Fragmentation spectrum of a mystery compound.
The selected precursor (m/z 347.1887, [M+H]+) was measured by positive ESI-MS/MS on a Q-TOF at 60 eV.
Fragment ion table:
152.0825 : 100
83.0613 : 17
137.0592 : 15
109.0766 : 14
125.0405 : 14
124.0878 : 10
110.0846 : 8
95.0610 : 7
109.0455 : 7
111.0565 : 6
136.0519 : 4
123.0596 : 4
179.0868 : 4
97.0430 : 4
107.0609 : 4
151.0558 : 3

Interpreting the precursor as [M+H]+ gives M = 347.1887 - 1.0073, i.e. 346.1814 Da.
With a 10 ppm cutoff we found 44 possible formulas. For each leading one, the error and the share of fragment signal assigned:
C15H24F2N4O3 -0.6 ppm, 98%
C16H28FN2O3P -2.1 ppm, 98%
C18H23FN4O2 +2.7 ppm, 100%
C18H26N4OS -3.8 ppm, 100%
C11H20F2N10O +7.1 ppm, 98%
Fragments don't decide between C18H23FN4O2 and C18H26N4OS here. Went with C18H23FN4O2 (+2.7 ppm, RDBE 9).
Product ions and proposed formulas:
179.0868 C11H12FO+, loss of C7H12N4O
151.0558 C9H8FO+, loss of C9H16N4O
125.0405 C7H6FO+, loss of C11H18N4O
123.0596 C8H8F+, loss of C10H16N4O2
110.0846 C6H10N2+, loss of C12H14FN2O2
109.0455 C7H6F+, loss of C11H18N4O2; fluorobenzyl
107.0609 C6H7N2+, loss of C12H17FN2O2
Fragments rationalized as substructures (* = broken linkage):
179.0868 *C1CC(C)(C)Oc2cc(F)ccc21
151.0558 *c1ccc(F)cc1OC(*)(C)C
110.0846 *c1c(C)nn(C)c1C
107.0609 *c1c(C)nn(C)c1C
Annotation: Cc1nn(C)c(C)c1NC(=O)NC1CC(C)(C)Oc2cc(F)ccc21, C18H23FN4O2
